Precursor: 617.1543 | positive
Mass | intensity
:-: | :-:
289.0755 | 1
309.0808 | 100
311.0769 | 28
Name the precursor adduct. [2M+H]+. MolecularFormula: C15H14ClFN2O2. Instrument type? Bruker timsTOF Pro 2. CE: 20 eV. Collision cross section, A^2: 219.3.
